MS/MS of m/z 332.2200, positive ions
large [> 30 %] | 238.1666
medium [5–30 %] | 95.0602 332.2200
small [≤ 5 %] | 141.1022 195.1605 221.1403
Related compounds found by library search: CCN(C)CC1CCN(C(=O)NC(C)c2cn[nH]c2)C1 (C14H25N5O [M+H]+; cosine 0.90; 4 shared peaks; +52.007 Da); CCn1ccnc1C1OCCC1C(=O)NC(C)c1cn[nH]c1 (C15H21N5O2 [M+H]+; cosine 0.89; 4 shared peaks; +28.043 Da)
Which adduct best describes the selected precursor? [M+H]+
Give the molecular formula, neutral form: C16H25N7O
Fragmentation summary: 238.1666 C11H20N5O+; 195.1605 C10H19N4+; 95.0602 C5H7N2+
Functional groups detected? urea; piperidine; pyrazole
Structure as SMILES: Cc1nc(C)n(CC2CCCN(C(=O)NC(C)c3cn[nH]c3)C2)n1
MS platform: Orbitrap ID-X
Collision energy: NCE 15%
